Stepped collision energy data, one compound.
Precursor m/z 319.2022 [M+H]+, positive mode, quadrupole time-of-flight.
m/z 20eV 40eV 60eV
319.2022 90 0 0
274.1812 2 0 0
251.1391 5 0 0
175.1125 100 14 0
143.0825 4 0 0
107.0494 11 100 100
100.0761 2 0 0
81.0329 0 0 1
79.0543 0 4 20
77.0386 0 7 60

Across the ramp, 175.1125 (C12H15O+) is the base peak at the low end and 107.0494 (C7H7O+) at the high end.
{"formula": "C18H26N2O3", "smiles": "C1CCCC1Oc1cccc(CN2CC(C)OC(C(N)=O)C2)c1"}
